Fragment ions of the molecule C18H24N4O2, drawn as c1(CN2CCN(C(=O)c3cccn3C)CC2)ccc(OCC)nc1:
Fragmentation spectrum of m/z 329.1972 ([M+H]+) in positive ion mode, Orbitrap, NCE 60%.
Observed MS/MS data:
Tall: [108.044 [C6H6NO+]]
Medium: [80.049 [C5H6N+] 136.075 [C8H10NO+]]
Short: [53.038 [C4H5+] 189.102 [C11H13N2O+]]
